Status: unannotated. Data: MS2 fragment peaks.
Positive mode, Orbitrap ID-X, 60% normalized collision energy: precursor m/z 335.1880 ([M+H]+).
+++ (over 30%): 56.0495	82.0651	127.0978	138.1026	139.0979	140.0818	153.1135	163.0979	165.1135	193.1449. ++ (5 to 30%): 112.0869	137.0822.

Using [M+H]+, the arithmetic 335.1880 - 1.0073 gives 334.1807 Da for M.
Accurate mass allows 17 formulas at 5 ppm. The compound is C17H23FN4O2 (+0.7 ppm, 8 rings plus double bonds).
Product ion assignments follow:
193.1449 C10H17N4+, loss of C7H7FO2
165.1135 C8H13N4+, loss of C9H11FO2
163.0979 C8H11N4+, loss of C9H13FO2
139.0979 C6H11N4+, loss of C11H13FO2
127.0978 C5H11N4+, loss of C12H13FO2
Cleaved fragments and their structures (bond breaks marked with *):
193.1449 *C1CCN(c2nnc(C(*)C)n2C)CC1
165.1135 *c1nnc(N2CCC(*)CC2)n1C
163.0979 *c1nnc(N2CCC(*)CC2)n1C
Output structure C1CN(c2nnc(C(C)Oc3ccccc3F)n2C)CCC1OC, formula C17H23FN4O2.
